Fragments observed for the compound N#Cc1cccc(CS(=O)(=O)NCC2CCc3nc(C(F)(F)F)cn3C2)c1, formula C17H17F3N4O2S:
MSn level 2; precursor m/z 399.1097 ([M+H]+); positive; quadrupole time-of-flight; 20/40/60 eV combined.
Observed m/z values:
116.050:5 130.035:4 150.041:32 163.048:6[C6H6F3N2+] 164.056:7 169.058:5 189.064:29[C8H8F3N2+] 190.069:14 219.099:3 379.105:5[C17H17F2N4O2S+] 399.112:100[C17H18F3N4O2S+]
